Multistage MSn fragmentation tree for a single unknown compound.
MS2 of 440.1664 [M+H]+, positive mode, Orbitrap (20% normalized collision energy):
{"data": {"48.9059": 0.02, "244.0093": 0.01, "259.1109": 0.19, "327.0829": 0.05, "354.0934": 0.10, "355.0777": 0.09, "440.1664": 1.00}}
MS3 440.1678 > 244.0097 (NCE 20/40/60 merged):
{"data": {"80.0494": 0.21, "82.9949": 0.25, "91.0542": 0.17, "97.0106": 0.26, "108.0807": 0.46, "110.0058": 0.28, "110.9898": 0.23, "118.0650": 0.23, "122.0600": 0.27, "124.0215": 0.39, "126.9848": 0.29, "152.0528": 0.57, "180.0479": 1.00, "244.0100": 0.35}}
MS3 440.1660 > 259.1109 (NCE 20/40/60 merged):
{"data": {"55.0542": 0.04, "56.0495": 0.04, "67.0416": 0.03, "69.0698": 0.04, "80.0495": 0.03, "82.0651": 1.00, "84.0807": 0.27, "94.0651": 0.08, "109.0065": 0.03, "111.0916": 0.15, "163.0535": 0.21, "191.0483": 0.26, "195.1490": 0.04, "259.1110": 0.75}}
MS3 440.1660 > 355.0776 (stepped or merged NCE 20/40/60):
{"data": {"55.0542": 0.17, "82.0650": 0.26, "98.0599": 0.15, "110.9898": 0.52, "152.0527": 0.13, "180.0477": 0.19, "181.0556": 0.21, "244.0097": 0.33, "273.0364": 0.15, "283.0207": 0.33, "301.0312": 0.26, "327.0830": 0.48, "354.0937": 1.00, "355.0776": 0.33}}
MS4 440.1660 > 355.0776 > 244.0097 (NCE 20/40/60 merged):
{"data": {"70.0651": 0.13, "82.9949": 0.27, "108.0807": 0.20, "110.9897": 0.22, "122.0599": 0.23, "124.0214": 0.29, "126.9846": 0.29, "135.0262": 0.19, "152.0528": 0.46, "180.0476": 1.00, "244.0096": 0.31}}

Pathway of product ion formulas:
C20H30N3O4S2+ -(C11H20N2O)-> C9H10NO3S2+
C20H30N3O4S2+ -(C9H11NOS)-> C11H19N2O3S+
C20H30N3O4S2+ -(C5H11N)-> C15H19N2O4S2+ -(C6H9NO)-> C9H10NO3S2+
Anyone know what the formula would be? C20H29N3O4S2
SMILES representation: O=C(NC1CCCC1)C1CCN(S(=O)(=O)c2cc(C(=O)N3CCCC3)cs2)CC1
Proposed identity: N-CYCLOPENTYL-1-{[4-(PYRROLIDINE-1-CARBONYL)THIOPHEN-2-YL]SULFONYL}PIPERIDINE-4-CARBOXAMIDE
